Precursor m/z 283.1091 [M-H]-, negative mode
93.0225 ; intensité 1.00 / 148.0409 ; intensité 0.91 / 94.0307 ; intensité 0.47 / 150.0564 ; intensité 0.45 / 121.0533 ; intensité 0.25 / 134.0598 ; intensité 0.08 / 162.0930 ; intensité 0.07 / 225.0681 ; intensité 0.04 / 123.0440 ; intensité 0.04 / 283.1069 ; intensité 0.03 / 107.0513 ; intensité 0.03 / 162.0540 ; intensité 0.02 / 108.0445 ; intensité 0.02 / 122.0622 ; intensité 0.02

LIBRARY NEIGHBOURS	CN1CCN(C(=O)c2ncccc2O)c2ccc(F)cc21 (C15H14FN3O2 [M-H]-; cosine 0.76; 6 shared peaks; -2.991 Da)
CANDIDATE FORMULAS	C16H16N2O3 (+1.0 ppm), C12H20F3O2P (+3.8 ppm), C9H21FN4OS2 (+8.1 ppm); 32 CHNOPSFCl formulas within 10 ppm
FORMULA	C16H16N2O3
PRECURSOR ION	C16H15N2O3-
SMILES	Cc1ccc2c(c1)OC(C)CN2C(=O)c1cc[nH]c(=O)c1
INSTRUMENT	Bruker timsTOF Pro 2
COLLISION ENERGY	40 eV
CCS	173.7
